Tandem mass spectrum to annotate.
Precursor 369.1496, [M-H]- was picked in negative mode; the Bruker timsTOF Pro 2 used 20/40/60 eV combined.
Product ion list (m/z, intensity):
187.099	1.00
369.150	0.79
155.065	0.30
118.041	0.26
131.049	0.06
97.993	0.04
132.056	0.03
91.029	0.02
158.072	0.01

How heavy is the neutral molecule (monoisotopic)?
370.1576
Annotate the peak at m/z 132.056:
C7H6N3-
Elemental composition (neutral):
C18H22N6OS
Which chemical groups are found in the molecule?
nitrile, urea, pyridine, piperazine, thiazole
Please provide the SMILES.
CC(C)(C)c1cnc(NC(=O)N2CCN(c3ccc(C#N)cn3)CC2)s1
